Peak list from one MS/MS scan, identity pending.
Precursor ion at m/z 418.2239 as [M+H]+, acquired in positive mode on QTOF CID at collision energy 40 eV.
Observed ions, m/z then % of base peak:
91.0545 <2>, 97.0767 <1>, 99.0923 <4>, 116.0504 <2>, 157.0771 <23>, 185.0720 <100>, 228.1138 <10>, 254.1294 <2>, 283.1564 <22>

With [M+H]+ as the ion type, we get M = 418.2239 - 1.0073 = 417.2166.
Candidate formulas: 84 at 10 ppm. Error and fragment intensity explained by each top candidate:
C24H27N5O2 +0.4 ppm, 100%
C21H31ClF3N3 +1.8 ppm, 100%
C19H30F3N5S -1.9 ppm, 100%
C21H28FN5O3 -2.4 ppm, 100%
C19H28ClN9 +2.4 ppm, 100%
C24H27N5O2 and C19H28ClN9 explain the fragments about equally well. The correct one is C24H27N5O2 (+0.4 ppm, RDBE 14).
Taking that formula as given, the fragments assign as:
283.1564 C16H19N4O+, loss of C8H9NO
228.1138 C13H14N3O+, loss of C11H14N2O
185.0720 C11H9N2O+, loss of C13H19N3O
157.0771 C10H9N2+, loss of C14H19N3O2
99.0923 C5H11N2+, loss of C19H17N3O2
Substructures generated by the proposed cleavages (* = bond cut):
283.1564 *CN1CCN(C(=O)c2cccc(-n3ccc(C)n3)c2)CC1
185.0720 *C(=O)c1cccc(-n2ccc(C)n2)c1
157.0771 *c1cccc(-n2ccc(C)n2)c1
99.0923 *CN1CCN(*)CC1
The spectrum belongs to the C24H27N5O2 compound c1cc(C(=O)N2CCN(CC(=O)NCc3ccccc3)CC2)cc(-n2ccc(C)n2)c1.
